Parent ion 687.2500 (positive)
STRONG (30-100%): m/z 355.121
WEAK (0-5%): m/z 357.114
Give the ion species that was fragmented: [2M+Na]+. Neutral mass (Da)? 332.1307. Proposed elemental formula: C16H20N4O2S. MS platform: Bruker timsTOF Pro 2. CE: 20 eV. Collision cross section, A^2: 254.4.
